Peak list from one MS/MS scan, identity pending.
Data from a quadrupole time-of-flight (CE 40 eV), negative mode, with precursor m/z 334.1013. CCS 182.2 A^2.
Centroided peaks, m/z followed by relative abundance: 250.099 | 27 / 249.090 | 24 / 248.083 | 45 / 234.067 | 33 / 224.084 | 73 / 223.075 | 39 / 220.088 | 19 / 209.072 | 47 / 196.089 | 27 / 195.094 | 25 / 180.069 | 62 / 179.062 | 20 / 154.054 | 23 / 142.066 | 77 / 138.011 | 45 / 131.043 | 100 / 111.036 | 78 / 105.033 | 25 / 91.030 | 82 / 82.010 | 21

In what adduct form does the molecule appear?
[M-H]-
Formula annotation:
C16H15F2N3O3
Which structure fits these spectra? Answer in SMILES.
Cn1ncc(C(=O)Nc2ccc(C3CC3C(=O)O)cc2)c1C(F)F
Library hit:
rac-(1R,2R)-2-{4-[5-(difluoromethyl)-1-methyl-1H-pyrazole-4-amido]phenyl}cyclopropane-1-carboxylic acid
